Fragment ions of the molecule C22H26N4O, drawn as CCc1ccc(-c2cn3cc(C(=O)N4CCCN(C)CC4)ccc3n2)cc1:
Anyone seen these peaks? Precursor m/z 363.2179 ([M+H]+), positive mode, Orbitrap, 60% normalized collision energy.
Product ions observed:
[58.0649, 0.05]; [84.0804, 0.07]; [177.1021, 0.09]; [185.1073, 0.04]; [192.0681, 0.28]; [193.0759, 0.05]; [206.0838, 0.62]; [208.0994, 0.05]
[221.1074, 0.85]; [222.1152, 0.06]; [223.1230, 0.66]; [249.1023, 0.67]; [251.1180, 1.00]; [278.1295, 0.08]; [292.1453, 0.08]; [363.2185, 0.08]
